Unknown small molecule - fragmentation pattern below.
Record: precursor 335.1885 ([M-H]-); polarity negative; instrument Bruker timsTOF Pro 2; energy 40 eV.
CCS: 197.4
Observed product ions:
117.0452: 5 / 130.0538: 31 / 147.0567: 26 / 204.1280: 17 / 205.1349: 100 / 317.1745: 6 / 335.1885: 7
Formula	C20H24N4O
Smiles	[nH]1ncc2cccc(CNc3ccc(C)c(NC(=O)C(C)(C)C)c3)c12
